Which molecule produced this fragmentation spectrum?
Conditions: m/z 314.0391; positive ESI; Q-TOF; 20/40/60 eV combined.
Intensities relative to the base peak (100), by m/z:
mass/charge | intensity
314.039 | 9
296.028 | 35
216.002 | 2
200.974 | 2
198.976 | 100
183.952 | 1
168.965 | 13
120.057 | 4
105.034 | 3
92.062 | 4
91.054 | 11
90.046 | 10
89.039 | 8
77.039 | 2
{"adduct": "[M+H]+", "formula": "C13H16BrNO3", "name": "N-[(3-bromo-5-methoxyphenyl)methyl]-1-hydroxycyclobutane-1-carboxamide", "smiles": "COc1cc(Br)cc(CNC(=O)C2(O)CCC2)c1"}
